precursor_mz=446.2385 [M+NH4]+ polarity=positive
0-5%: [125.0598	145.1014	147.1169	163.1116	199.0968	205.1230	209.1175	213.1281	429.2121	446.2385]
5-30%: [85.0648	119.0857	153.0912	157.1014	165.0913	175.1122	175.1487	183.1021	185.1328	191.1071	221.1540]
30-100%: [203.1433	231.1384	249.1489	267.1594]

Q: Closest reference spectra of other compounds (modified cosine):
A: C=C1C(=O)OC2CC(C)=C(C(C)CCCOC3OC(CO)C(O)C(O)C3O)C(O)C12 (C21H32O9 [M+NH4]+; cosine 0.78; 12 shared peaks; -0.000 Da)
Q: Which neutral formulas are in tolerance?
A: C17H37ClN4O2S2 (+0.1 ppm), C21H32O9 (+0.1 ppm), C22H28N4O5 (-3.0 ppm), C21H36Cl2F2O2 (-3.2 ppm), C13H30FN8O5P (-3.3 ppm); 63 CHNOPSFCl formulas within 5 ppm
Q: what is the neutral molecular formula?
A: C21H32O9
Q: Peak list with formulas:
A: 267.1594 C15H23O4+, 249.1489 C15H21O3+, 231.1384 C15H19O2+, 221.1540 C14H21O2+, 203.1433 C14H19O+, 191.1071 C12H15O2+, 185.1328 C14H17+, 157.1014 C12H13+
Q: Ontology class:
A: Lipids and lipid-like molecules > Prenol lipids > Terpene glycosides
Q: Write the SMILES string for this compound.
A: C=CC1(C)CC(O)C2C(C)C(=O)OC2C1C(C)=COC1OC(CO)C(O)C(O)C1O
Q: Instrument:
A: Orbitrap ID-X
Q: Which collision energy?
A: NCE 15%
